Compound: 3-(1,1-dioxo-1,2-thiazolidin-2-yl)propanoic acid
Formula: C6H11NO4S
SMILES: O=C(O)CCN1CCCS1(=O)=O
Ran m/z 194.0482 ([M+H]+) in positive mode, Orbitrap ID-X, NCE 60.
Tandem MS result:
Dominant: 42.0336, 70.0647, 134.0265
Intermediate: 41.0384, 43.0540, 68.0490
